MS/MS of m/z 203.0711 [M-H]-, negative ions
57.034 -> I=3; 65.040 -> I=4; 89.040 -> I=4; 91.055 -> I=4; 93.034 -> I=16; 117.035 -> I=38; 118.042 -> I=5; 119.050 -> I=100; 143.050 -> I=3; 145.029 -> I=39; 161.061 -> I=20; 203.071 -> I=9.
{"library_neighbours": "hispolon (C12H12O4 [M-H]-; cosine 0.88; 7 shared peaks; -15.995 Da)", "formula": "C12H12O3", "fragments": "161.061 C10H9O2-, 119.050 C8H7O-, 118.042 C8H6O-, 117.035 C8H5O-, 93.034 C6H5O-", "smiles": "CC(=O)C=C(O)C=Cc1ccc(O)cc1", "instrument": "Orbitrap ID-X, MSn scans merged into one pseudo-MS2", "collision_energy": "stepped or merged NCE 20/30/40/60"}
